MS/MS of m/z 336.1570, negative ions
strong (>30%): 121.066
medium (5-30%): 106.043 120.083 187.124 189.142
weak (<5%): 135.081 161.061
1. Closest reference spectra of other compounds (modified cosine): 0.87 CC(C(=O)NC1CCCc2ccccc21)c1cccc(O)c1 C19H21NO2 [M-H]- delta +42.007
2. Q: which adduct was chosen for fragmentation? [M+HCOO]-
3. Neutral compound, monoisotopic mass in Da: 291.1583
4. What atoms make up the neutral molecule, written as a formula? C15H21N3O3
5. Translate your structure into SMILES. CCc1ccc(OCC(=O)NC2CCN(C(N)=O)C2)cc1
6. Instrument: Bruker timsTOF Pro 2
7. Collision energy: 60 eV
8. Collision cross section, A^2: 182.0
